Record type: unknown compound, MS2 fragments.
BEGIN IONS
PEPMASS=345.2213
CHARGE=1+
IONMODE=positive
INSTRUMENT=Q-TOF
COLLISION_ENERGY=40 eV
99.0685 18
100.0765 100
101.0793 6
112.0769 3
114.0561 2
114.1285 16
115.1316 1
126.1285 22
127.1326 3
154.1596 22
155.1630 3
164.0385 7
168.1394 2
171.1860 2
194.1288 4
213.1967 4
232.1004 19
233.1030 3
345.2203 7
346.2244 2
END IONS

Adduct [M+H]+ -> M = 345.2213 - 1.0073 = 344.2140 Da
Mass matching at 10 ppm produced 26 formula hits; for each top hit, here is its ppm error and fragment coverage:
C17H32N2O3S +1.9 ppm, 93%
C17H29FN2O4 +8.4 ppm, 89%
C13H28N8OS +9.7 ppm, 89%
Chosen: C17H32N2O3S. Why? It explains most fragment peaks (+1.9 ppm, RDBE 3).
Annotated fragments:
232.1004 C10H18NO3S+, loss of C7H15N
154.1596 C10H20N+, loss of C7H13NO3S
126.1285 C8H16N+, loss of C9H17NO3S
100.0765 C5H10NO+, loss of C12H23NO2S
99.0685 C5H9NO+, loss of C12H24NO2S
So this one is 2-(cyclopentanesulfonyl)-N-[1-(3,5-dimethylpiperidin-1-yl)propan-2-yl]acetamide, C17H32N2O3S, with SMILES CC1CC(C)CN(CC(C)NC(=O)CS(=O)(=O)C2CCCC2)C1.
